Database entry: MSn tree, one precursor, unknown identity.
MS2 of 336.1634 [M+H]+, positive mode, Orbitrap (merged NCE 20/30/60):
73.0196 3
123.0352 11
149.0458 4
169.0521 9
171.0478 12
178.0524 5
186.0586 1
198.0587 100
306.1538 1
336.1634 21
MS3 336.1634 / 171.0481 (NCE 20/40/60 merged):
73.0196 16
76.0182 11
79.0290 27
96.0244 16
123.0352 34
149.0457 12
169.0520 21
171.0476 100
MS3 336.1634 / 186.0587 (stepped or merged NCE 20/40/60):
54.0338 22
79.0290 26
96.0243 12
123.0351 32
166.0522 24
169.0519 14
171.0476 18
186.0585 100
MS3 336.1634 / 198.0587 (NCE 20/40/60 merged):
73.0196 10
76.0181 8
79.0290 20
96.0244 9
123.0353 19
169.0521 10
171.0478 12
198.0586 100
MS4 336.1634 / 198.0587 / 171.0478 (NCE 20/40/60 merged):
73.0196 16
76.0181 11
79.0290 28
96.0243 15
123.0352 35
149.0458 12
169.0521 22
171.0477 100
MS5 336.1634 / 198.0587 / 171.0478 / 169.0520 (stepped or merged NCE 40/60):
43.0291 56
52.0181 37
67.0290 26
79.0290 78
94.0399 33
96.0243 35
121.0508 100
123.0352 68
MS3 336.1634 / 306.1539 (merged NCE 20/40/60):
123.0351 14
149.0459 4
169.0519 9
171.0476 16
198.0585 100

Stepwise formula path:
C16H20F2N5O+, minus C10H15NO gives C6H5F2N4+
C16H20F2N5O+, minus C10H14O gives C6H6F2N5+
C16H20F2N5O+, minus C9H14O gives C7H6F2N5+, minus CHN gives C6H5F2N4+
C16H20F2N5O+, minus CH2O gives C15H18F2N5+
1. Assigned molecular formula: C16H19F2N5O
2. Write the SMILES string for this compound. FC(F)c1nnc2ccc(N3CC4(CCOCC4)C3C3CC3)nn12
